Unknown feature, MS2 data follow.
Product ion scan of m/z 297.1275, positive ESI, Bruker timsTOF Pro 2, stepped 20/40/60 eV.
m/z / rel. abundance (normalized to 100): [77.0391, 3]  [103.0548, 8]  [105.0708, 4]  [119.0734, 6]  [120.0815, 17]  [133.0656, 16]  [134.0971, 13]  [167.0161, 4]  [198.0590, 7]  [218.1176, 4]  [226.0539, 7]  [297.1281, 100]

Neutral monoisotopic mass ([M+H-H2O]+): 297.1275 + 17.0033 = 314.1308 Da
The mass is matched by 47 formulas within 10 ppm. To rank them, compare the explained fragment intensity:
C12H16F2N6O2 +1.6 ppm, 100%
C14H22N2O4S +2.4 ppm, 100%
C15H15FN6O +5.3 ppm, 96%
C13H20FN4O2P 0.0 ppm, 92%
C8H23N6O3PS +5.7 ppm, 91%
Fragments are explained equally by C14H22N2O4S and C12H16F2N6O2; identified formula C14H22N2O4S (+2.4 ppm, RDBE 5).
Interpreting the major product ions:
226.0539 C10H12NO3S+, loss of C4H9N
218.1176 C13H16NO2+, loss of CH5NOS
198.0590 C9H12NO2S+, loss of C5H9NO
167.0161 C8H7O2S+, loss of C6H14N2O
134.0971 C9H12N+, loss of C5H9NO3S
133.0656 C9H9O+, loss of C5H12N2O2S
120.0815 C8H10N+, loss of C6H11NO3S
119.0734 C8H9N+, loss of C6H12NO3S
103.0548 C8H7+, loss of C6H14N2O3S
Substructures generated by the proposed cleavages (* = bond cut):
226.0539 *C(=O)CCc1ccc(S(=O)(=O)NC)cc1
218.1176 *c1ccc(CCC(=O)NCC(C)CO)cc1
198.0590 *CCc1ccc(S(=O)(=O)NC)cc1
167.0161 *CCc1ccc(S(*)(=O)=O)cc1
Spectrum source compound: C(NC(=O)CCc1ccc(S(=O)(=O)NC)cc1)C(C)CO, C14H22N2O4S.
Stereochemistry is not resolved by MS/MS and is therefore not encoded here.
